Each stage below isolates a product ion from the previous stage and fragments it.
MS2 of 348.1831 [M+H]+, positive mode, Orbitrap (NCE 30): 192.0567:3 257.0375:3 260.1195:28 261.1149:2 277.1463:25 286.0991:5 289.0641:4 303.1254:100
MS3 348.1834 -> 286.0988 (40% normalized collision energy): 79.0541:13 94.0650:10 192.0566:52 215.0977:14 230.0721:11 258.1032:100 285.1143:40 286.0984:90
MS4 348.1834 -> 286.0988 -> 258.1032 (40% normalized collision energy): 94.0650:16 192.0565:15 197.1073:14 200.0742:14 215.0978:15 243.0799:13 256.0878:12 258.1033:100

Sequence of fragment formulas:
C17H23FN5O2+ -(C2H10N2)-> C15H13FN3O2+ -(CO)-> C14H13FN3O+
- Chemical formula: C17H22FN5O2
- Structure, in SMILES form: CCNC(=O)N1CCC(Cc2n[nH]c(=O)n2-c2ccccc2F)CC1
